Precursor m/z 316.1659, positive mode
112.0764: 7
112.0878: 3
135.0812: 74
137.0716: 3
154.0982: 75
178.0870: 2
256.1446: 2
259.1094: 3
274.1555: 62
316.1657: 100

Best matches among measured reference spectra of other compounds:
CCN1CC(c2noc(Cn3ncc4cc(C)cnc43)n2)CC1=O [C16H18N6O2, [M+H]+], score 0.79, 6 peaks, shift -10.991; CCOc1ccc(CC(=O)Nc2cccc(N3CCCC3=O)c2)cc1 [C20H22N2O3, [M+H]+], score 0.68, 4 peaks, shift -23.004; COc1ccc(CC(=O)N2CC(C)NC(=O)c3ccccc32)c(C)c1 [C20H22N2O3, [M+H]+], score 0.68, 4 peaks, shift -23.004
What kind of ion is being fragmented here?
[M+H]+
Formula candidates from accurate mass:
C17H21N3O3 (+1.1 ppm), C12H22ClN7O (+3.8 ppm), C11H23F2N3O5 (-6.2 ppm), C10H26FN5OS2 (+7.4 ppm), C15H20F3N3O (+8.8 ppm); 34 CHNOPSFCl formulas within 10 ppm
What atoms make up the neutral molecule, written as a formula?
C17H21N3O3
What's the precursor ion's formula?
C17H22N3O3+
Exercise: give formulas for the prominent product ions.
274.1555 C15H20N3O2+, 154.0982 C7H12N3O+, 135.0812 C9H11O+
IHD?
9
Which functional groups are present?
lactam; methoxy; benzene ring
Structure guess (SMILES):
CCN1CC(c2noc(Cc3ccc(OC)cc3C)n2)CC1=O
Which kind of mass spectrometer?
Bruker timsTOF Pro 2
Energy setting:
20 eV
CCS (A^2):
179.6
